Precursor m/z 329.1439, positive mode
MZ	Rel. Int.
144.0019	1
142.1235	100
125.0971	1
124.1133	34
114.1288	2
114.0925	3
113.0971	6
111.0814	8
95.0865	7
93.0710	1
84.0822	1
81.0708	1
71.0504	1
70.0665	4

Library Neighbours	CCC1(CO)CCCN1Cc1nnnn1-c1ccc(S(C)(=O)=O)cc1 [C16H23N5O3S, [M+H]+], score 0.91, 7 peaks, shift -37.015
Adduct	[M+H]+
Formula	C16H22ClFN2O2
Precursor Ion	C16H23ClFN2O2+
Fragments	142.1235 C8H16NO+, 124.1133 C8H14N+, 113.0971 C7H13O+, 111.0814 C7H11O+, 95.0865 C7H11+, 70.0665 C4H8N+
Smiles	CCC1(CO)CCCN1CCC(=O)Nc1ccc(Cl)cc1F
Instrument	Bruker timsTOF Pro 2
Collision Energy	40 eV
Ccs	178.9
